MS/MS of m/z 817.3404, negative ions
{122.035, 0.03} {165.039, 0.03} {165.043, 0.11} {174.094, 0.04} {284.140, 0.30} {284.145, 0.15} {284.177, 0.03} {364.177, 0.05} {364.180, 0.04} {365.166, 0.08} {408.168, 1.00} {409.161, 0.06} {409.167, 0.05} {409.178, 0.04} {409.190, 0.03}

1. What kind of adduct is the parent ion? [2M-H]-
2. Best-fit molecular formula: C21H23N5O4
3. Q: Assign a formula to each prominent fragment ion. 408.168 C21H22N5O4-; 284.140 C16H18N3O2-; 165.043 C6H5N4O2-
4. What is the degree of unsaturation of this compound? 13
5. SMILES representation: O=c1[nH]c(=O)n(C)cc1-c1noc(C2CCCN(C(=O)c3cc(C)cc(C)c3)C2)n1
6. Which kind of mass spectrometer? Bruker timsTOF Pro 2
7. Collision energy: 60 eV
8. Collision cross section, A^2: 280.1
